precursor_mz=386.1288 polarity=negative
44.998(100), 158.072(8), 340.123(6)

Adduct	[M+HCOO]-
Neutral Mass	341.1310
Candidate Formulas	C17H19N5OS (-1.3 ppm), C8H19F4N5O5 (-4.8 ppm), C14H26ClFNO3P (-5.0 ppm); 26 CHNOPSFCl formulas within 5 ppm
Formula	C17H19N5OS
Smiles	Cc1cc(-c2cccnc2)nn1CCNC(=O)NCc1cccs1
Instrument	Orbitrap ID-X
Collision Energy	20% (normalized)
